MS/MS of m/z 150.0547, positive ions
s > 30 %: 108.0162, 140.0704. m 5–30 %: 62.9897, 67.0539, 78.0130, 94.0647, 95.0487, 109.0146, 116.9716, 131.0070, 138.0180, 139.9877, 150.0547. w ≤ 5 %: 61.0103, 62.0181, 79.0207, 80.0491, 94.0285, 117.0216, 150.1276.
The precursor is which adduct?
[M+H-H2O]+
Give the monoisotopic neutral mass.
167.0582
Possible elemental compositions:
C6H11F2NS (-0.2 ppm), C8H9NO3 (-1.5 ppm)
Empirical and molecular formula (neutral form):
C8H9NO3
PRECURSOR_FORMULA:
C8H8NO2+
Major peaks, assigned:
94.0647 C6H8N+, 80.0491 C5H6N+
Give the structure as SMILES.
CCc1c[nH]c(=O)c(C(=O)O)c1
Instrument:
Orbitrap ID-X
CE:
NCE 20%
